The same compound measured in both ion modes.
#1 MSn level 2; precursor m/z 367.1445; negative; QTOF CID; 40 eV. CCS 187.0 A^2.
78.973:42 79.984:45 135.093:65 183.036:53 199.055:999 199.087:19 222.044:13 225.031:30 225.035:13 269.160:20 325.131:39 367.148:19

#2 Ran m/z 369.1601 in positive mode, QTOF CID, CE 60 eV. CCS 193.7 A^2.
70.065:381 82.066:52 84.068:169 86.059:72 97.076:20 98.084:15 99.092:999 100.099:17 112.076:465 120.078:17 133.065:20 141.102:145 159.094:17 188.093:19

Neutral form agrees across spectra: 368.1518 from 367.1445 as [M-H]-; 368.1528 from 369.1601 as [M+H]+.
FORMULA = C16H24N4O4S
FRAGMENTS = from the [M+H]+ precursor, 141.102 C7H13N2O+, 112.076 C6H10NO+, 99.092 C5H11N2+, 84.068 C4H8N2+, 70.065 C4H8N+
SMILES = CC(=O)N1CCN(CC(=O)Nc2cc(S(N)(=O)=O)cc(C)c2C)CC1
